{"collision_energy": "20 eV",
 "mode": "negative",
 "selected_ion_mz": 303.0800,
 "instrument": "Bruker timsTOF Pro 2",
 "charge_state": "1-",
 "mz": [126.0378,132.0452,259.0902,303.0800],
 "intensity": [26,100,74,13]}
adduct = [M-H]-
candidate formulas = C9H17N6O2PS (+0.5 ppm), C15H16N2O3S (-2.9 ppm), C23H12O (-5.1 ppm); 60 CHNOPSFCl formulas within 10 ppm
formula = C15H16N2O3S
fragments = 259.0902 C14H15N2OS-, 132.0452 C8H6NO-, 126.0378 C6H8NS-
groups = carboxylic acid; amide; benzene ring; thiazole
smiles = CC(C)c1ncc(C(=O)Nc2ccc(CC(=O)O)cc2)s1
